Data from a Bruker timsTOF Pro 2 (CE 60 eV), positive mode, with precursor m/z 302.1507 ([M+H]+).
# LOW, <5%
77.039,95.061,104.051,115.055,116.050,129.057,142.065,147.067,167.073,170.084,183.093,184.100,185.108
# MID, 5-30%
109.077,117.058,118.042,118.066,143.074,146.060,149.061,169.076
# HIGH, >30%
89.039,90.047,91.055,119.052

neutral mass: 301.1426
fragments: 118.066 C8H8N+, 117.058 C8H7N+, 91.055 C7H7+, 90.047 C7H6+, 89.039 C7H5+
formula: C16H19N3O3
smiles: COC(=O)CNC(=O)c1cccc(Cn2nc(C)cc2C)c1
